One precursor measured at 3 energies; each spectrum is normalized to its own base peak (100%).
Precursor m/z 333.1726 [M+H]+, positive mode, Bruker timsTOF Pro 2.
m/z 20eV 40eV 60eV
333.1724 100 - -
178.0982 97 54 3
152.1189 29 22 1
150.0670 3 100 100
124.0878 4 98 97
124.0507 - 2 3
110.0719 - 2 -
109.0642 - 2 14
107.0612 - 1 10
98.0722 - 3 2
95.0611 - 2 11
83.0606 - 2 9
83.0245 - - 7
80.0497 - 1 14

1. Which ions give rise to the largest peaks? 109.0642 C7H9O+
2. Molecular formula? C17H21FN4O2
3. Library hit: 3-(3-cyclobutyl-1-methyl-1H-pyrazol-5-yl)-1-[(3-fluoro-5-methoxyphenyl)methyl]urea
4. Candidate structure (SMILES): c1c(F)cc(CNC(=O)Nc2cc(C3CCC3)nn2C)cc1OC
